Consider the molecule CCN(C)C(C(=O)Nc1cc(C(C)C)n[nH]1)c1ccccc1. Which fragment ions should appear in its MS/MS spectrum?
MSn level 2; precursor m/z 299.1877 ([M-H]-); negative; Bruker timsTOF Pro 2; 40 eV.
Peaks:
ions = [(124.0880, 9), (134.0359, 10), (135.0442, 13), (150.0670, 100)]
Ion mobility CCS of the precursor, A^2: 192.9
